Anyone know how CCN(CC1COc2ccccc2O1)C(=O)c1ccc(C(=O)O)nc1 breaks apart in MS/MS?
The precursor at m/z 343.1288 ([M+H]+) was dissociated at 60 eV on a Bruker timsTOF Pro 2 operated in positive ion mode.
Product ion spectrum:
115.0548 23
130.0657 24
140.0500 21
147.0444 100
157.0547 26
158.0604 27
167.0734 21
186.0554 37
CCS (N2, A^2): 172.6
